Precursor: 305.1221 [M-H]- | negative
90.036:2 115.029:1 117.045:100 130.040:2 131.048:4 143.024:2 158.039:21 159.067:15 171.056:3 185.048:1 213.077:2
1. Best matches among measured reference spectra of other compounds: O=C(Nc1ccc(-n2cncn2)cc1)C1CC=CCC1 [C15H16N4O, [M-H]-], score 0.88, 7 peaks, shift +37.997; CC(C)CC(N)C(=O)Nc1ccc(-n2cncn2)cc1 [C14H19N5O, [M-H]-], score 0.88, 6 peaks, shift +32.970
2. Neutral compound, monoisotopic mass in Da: 306.1292
3. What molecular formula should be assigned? C15H16F2N4O
4. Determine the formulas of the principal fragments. 159.067 C8H7N4-, 131.048 C9H7O-
5. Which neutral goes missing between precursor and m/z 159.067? C7H8F2O
6. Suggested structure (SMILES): O=C(Nc1ccc(-n2cncn2)cc1)C1CCC(F)(F)CC1
7. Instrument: Bruker timsTOF Pro 2
8. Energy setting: 60 eV
9. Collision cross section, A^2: 173.0
